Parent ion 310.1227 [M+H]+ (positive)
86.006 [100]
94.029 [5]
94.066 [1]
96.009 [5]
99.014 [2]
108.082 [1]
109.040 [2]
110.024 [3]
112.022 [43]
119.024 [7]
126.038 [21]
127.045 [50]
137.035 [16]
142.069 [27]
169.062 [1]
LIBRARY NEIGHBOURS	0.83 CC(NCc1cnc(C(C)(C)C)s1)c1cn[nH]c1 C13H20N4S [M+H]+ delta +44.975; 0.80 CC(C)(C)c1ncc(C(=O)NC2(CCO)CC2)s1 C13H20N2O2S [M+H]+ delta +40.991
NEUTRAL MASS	309.1147
FORMULA	C14H19N3O3S
PRECURSOR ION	C14H20N3O3S+
SMILES	COC(=O)C1=C(C)NC(=O)NC1c1cnc(C(C)(C)C)s1
INSTRUMENT	Bruker timsTOF Pro 2
COLLISION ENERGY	60 eV
CCS	172.7
